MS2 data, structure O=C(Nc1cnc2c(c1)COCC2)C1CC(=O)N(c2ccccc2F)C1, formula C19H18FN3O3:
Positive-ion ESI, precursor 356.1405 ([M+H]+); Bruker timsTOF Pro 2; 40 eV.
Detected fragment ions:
124.056 | 294 C7H7FN+ / 175.087 | 68 C10H11N2O+ / 203.082 | 118 / 205.098 | 1000 C11H13N2O2+ / 215.082 | 69 / 233.093 | 456 C12H13N2O3+ / 245.092 | 117 C13H13N2O3+ / 356.141 | 41 C19H19FN3O3+
CCS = 185.2
